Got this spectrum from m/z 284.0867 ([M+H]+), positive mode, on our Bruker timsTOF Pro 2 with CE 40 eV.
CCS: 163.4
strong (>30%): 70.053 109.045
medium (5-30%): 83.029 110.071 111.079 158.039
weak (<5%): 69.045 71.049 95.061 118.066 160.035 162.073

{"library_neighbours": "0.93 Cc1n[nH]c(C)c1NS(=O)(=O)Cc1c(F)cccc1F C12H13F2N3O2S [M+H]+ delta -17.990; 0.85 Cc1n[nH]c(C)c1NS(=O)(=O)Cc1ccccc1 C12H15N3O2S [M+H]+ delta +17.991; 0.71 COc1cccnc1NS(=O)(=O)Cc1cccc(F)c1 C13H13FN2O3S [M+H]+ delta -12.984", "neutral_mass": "283.0791", "formula": "C12H14FN3O2S", "smiles": "Cc1n[nH]c(C)c1NS(=O)(=O)Cc1ccc(F)cc1"}
